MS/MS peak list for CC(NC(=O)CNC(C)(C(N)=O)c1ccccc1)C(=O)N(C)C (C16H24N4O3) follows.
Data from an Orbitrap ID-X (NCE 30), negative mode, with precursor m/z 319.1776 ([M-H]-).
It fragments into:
abundant (>30%): [148.0762 [C9H10NO-] / 41.9981 [CNO-]]
less abundant (5-30%): [276.1710 [C15H22N3O2-] / 112.0398 [C5H6NO2-] / 231.1132 [C13H15N2O2-] / 170.0928 [C7H12N3O2-] / 110.0241 [C5H4NO2-]]
low abundance (<5%): [203.1179 [C12H15N2O-] / 157.0980 [C7H13N2O2-]]
